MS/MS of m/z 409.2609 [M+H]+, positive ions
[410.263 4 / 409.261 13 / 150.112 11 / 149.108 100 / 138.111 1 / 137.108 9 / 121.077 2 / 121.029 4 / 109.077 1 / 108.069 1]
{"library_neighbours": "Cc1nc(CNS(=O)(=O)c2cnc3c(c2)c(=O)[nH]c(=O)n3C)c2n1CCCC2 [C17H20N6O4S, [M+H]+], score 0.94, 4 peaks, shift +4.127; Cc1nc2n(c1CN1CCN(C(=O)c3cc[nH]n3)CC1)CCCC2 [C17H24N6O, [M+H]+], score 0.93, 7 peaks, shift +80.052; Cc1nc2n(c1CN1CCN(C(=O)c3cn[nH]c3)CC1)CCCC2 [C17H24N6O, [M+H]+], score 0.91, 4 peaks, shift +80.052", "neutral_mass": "408.2525", "formula": "C24H32N4O2", "smiles": "Cc1nc2n(c1CN1CCN(C(=O)c3ccc(OCC4CC4)cc3)CC1)CCCC2", "instrument": "Bruker timsTOF Pro 2", "collision_energy": "20/40/60 eV combined", "ccs": "219.3"}
